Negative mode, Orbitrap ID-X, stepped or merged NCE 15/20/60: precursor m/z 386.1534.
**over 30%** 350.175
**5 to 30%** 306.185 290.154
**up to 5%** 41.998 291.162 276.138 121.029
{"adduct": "[M+Cl]-", "neutral_mass": "351.1834", "candidate_formulas": "C22H25NO3 (+1.6 ppm), C14H26F5NO3 (+2.0 ppm), C20H27F2NS (+2.2 ppm); 18 CHNOPSFCl formulas within 5 ppm", "formula": "C22H25NO3", "fragments": "350.175 C22H24NO3-, 306.185 C21H24NO-", "diagnostic_ions": "41.998 = cyanate", "name": "Tamibarotene", "smiles": "CC1(C)CCC(C)(C)c2cc(NC(=O)c3ccc(C(=O)O)cc3)ccc21"}
